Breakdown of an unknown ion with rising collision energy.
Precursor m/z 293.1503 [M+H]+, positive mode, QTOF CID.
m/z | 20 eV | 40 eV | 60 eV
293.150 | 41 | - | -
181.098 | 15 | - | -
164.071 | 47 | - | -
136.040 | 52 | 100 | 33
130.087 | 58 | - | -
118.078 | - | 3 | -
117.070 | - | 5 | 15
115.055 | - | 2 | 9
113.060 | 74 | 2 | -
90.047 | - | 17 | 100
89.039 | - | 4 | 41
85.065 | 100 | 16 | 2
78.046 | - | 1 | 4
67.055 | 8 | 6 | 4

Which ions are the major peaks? 181.098 C9H13N2O2+; 164.071 C9H10NO2+; 136.040 C7H6NO2+; 130.087 C6H12NO2+; 117.070 C9H9+; 113.060 C6H9O2+; 85.065 C5H9O+
Formula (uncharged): C15H20N2O4
Exam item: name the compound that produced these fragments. N-[1-(3-nitrophenyl)propyl]oxane-4-carboxamide
Structure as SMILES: CCC(NC(=O)C1CCOCC1)c1cccc([N+](=O)[O-])c1
